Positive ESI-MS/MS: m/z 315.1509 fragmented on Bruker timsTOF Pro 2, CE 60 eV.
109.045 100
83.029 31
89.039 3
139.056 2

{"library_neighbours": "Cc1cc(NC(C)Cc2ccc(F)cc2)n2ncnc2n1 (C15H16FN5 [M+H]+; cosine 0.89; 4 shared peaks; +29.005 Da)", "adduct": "[M+H]+", "formula": "C18H19FN2O2", "groups": "lactam, methoxy, secondary amine, benzene ring, aryl fluoride", "smiles": "COc1ccc(F)cc1CNCC1CC(=O)Nc2ccccc21"}
